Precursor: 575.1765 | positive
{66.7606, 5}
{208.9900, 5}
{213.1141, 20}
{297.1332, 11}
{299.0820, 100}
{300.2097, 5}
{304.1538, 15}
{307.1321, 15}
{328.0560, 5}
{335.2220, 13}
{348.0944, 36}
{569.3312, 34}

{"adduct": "[2M+Na]+", "neutral_mass": "276.0932", "formula": "C14H16N2O2S", "precursor_ion": "C28H32N4NaO4S2+", "smiles": "CC(C)(C)c1nc(-c2ccc(O)c(C(N)=O)c2)cs1", "name": "5-(2-tert-butyl-1,3-thiazol-4-yl)-2-hydroxybenzamide", "instrument": "Bruker timsTOF Pro 2", "collision_energy": "stepped 20/40/60 eV", "ccs": "231.4"}
